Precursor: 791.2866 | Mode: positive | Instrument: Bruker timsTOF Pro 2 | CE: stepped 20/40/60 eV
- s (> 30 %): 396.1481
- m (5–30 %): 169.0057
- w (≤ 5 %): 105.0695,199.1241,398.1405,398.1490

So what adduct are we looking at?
[2M+H]+
What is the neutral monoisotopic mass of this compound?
395.1401
Neutral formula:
C22H22ClN3O2
Q: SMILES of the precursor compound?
COc1ccc(C(=O)N2CCc3c(ncn3CCc3ccccc3)C2)cc1Cl
